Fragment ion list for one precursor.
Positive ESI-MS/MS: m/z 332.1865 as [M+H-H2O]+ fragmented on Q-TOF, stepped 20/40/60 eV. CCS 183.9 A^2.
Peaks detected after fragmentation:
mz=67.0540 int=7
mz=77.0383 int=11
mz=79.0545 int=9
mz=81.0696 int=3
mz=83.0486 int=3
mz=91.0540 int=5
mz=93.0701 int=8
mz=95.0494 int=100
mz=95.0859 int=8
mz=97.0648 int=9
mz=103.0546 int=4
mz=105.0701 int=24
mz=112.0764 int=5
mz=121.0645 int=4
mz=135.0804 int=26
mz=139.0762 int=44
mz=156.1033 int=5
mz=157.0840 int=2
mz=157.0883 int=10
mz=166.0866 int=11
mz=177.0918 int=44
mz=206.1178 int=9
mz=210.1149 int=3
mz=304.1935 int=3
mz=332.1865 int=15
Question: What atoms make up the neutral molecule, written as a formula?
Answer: C19H27NO5
Question: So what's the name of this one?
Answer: 3-[3-(2,5-dimethylphenoxy)propanamido]-2-(oxan-4-yl)propanoic acid
Question: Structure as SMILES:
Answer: Cc1ccc(C)c(OCCC(=O)NCC(C(=O)O)C2CCOCC2)c1
